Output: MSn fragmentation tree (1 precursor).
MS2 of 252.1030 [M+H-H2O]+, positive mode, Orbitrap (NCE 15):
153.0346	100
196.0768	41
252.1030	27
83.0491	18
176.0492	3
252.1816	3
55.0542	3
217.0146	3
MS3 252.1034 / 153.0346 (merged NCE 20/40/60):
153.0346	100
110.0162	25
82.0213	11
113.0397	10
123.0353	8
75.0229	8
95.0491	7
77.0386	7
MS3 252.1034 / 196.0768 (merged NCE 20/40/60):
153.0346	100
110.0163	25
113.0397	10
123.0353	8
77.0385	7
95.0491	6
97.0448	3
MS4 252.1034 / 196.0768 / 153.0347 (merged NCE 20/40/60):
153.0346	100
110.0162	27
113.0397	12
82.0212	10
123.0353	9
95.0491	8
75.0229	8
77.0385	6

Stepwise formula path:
C13H15FNO3+, minus C5H9NO gives C8H6FO2+
C13H15FNO3+, minus C3H4O gives C10H11FNO2+, minus C2H5N gives C8H6FO2+
formula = C13H16FNO4
smiles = COc1ccc(C(=O)NC(C)C(C)C(=O)O)c(F)c1
name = 3-[(2-fluoro-4-methoxyphenyl)formamido]-2-methylbutanoic acid
